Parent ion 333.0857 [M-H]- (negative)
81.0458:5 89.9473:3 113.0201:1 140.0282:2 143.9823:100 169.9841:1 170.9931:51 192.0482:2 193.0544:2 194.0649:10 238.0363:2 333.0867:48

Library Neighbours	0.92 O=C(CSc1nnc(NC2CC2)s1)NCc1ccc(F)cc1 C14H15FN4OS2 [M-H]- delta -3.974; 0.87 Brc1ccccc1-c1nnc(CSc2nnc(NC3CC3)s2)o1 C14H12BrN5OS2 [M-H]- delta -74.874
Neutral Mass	334.0922
Formula	C15H18N4OS2
Name	2-{[5-(cyclopropylamino)-1,3,4-thiadiazol-2-yl]sulfanyl}-N-(1-phenylethyl)acetamide
Smiles	CC(NC(=O)CSc1nnc(NC2CC2)s1)c1ccccc1
Instrument	Bruker timsTOF Pro 2
Collision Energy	20 eV
Ccs	179.7
